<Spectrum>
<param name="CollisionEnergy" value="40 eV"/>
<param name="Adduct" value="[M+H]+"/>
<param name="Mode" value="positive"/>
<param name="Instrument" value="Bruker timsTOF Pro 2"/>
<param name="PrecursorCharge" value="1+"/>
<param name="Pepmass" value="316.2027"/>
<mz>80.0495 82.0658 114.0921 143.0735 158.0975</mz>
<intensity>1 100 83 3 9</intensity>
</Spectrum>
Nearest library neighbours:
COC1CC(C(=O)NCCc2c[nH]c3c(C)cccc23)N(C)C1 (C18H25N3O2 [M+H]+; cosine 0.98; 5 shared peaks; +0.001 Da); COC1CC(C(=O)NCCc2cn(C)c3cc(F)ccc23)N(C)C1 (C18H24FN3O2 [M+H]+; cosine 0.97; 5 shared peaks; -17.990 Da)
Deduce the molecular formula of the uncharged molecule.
C18H25N3O2
For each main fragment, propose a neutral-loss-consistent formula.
158.0975 C11H12N+; 114.0921 C6H12NO+; 82.0658 C5H8N+
In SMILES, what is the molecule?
COC1CC(C(=O)NCCc2c[nH]c3cc(C)ccc23)N(C)C1
